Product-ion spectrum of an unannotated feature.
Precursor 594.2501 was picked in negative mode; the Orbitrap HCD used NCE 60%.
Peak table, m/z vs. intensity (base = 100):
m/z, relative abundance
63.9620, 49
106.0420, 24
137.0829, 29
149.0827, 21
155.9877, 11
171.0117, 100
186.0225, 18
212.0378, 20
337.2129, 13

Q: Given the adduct [M-H]-, what is the neutral mass? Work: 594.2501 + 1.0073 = 595.2574 Da.
Of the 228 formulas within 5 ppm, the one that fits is C29H37N7O5S (-0.5 ppm, RDBE 15).
Given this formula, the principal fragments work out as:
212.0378 C9H10NO3S-, loss of C20H26N6O2
186.0225 C7H8NO3S-, loss of C22H28N6O2
171.0117 C7H7O3S-, loss of C22H29N7O2
149.0827 C7H9N4-, loss of C22H27N3O5S
137.0829 C6H9N4-, loss of C23H27N3O5S
63.9620 O2S-, loss of C29H36N7O3
Fragment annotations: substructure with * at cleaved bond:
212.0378 *CC(*)NS(=O)(=O)c1ccc(OC)cc1
186.0225 *NS(=O)(=O)c1ccc(OC)cc1
171.0117 *S(=O)(=O)c1ccc(OC)cc1
It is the C29H37N7O5S compound drawn as COc1ccc(S(=O)(=O)NC(CNc2nc(C)nc(N3CCC(c4ccc5c(n4)NCCC5)CC3)c2C)C(=O)O)cc1.
Chemical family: Organoheterocyclic compounds > Diazanaphthalenes
